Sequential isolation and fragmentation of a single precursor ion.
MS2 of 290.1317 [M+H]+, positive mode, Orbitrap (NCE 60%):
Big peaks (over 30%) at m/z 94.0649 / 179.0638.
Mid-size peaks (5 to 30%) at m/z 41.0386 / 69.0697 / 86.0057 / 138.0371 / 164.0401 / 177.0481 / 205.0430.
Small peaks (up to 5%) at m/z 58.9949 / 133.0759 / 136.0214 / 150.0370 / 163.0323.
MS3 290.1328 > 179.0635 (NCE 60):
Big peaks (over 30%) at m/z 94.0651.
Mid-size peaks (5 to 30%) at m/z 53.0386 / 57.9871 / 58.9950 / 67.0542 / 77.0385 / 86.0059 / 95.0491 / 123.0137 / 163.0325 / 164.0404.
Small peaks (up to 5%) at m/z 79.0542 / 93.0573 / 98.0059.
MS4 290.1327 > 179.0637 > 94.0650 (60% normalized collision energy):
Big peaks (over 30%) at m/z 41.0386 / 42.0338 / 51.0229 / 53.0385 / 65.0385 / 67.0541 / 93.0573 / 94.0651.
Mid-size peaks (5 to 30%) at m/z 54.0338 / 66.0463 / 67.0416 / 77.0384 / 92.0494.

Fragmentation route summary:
C15H20N3OS+ -(C6H9NO)-> C9H11N2S+ -(C3H3NS)-> C6H8N+
Question: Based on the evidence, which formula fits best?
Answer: C15H19N3OS
Question: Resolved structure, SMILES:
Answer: Cc1cc(C(=O)NC2(C)CCC2)c(C)n1-c1nccs1
